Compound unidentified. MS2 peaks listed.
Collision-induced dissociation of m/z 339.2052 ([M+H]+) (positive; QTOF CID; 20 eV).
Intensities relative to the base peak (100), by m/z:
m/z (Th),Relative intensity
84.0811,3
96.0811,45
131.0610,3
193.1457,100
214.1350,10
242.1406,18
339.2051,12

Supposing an [M+H]+ ion, M works out to 339.2052 - 1.0073 = 338.1979 Da.
Formula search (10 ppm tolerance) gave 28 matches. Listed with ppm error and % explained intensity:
C14H23FN8O +0.1 ppm, 90%
C17H22N8 +3.5 ppm, 100%
C14H26N8S -6.5 ppm, 90%
C17H22N8 (+3.5 ppm, RDBE 11) gives the best fit to the product ions.
MS2 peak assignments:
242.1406 C13H16N5+, loss of C4H7N3
193.1457 C10H17N4+, loss of C7H6N4
131.0610 C8H7N2+, loss of C9H16N6
96.0811 C6H10N+, loss of C11H13N7
84.0811 C5H10N+, loss of C12H13N7
Give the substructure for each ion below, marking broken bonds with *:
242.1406 *CC1CCCN1Cc1nnnn1-c1ccccc1
193.1457 *CN1CCCC1Cn1nc(C)nc1C
96.0811 *CC1CCCN1C*
Structure: Cc1nc(C)n(CC2CCCN2Cc2nnnn2-c2ccccc2)n1 (C17H22N8).
